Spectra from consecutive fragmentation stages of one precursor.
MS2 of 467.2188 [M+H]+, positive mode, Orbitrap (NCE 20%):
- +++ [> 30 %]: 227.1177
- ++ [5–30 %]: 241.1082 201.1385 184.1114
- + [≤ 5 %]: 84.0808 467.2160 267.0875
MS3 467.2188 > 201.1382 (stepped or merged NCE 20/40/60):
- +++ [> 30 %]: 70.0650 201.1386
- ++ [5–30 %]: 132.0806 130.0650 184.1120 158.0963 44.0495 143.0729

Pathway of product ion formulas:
C27H27N6O2+ -(C14H10N4O2)-> C13H17N2+
{"formula": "C27H26N6O2", "smiles": "O=C(Nc1cccc(Cn2nc3ccccn3c2=O)c1)N1CCCC(c2cc3ccccc3[nH]2)C1"}
